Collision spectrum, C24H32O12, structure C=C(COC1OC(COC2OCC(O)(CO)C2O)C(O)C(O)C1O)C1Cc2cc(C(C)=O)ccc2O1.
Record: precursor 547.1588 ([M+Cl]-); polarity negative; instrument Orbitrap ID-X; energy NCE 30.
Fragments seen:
strong (>30%): 217.0863 89.0241
medium (5-30%): 511.1812 379.1392 259.0968 191.0554 149.0453 131.0348 113.0241 101.0241 99.0085 71.0134 59.0135
weak (<5%): 125.0242
